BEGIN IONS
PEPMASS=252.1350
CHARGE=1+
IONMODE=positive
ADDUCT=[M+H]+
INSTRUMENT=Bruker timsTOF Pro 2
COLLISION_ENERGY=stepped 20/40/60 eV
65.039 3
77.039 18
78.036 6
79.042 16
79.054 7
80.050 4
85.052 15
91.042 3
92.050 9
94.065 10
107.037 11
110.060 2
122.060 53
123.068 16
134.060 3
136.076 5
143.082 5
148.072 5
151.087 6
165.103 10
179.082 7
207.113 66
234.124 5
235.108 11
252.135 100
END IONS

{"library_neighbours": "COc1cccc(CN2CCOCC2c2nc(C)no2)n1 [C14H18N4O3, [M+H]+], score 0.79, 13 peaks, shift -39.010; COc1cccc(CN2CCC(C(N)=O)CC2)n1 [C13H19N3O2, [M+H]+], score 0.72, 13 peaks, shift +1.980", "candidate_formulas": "C9H18FN3O4 (-1.6 ppm), C12H17N3O3 (+2.9 ppm), C7H18ClN7O (+6.3 ppm), C10H14FN7 (-7.0 ppm), C12H20ClF2N (+9.9 ppm); 9 CHNOPSFCl formulas within 10 ppm", "formula": "C12H17N3O3", "fragments": "235.108 C12H15N2O3+, 207.113 C11H15N2O2+, 123.068 C7H9NO+, 122.060 C7H8NO+, 107.037 C6H5NO+, 85.052 C4H7NO+, 79.042 C5H5N+, 77.039 C6H5+", "neutral_losses": "H3N (ammonia) to 235.108, CH3NO (formamide (or NH3 + CO)) to 207.113", "smiles": "COc1cccc(CN2CCOC(C(N)=O)C2)n1"}
